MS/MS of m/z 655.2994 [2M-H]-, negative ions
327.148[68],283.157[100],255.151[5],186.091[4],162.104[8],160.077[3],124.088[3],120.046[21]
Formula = C17H20N4O3
Fragments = 327.148 C17H19N4O3-, 283.157 C16H19N4O-, 186.091 C12H12NO-, 162.104 C9H12N3-, 120.046 C7H6NO-
Smiles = CC(C)c1nc2n(n1)CC(NC(=O)c1cccc(C(=O)O)c1)CC2
Instrument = Bruker timsTOF Pro 2
Collision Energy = 60 eV
Ccs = 260.5
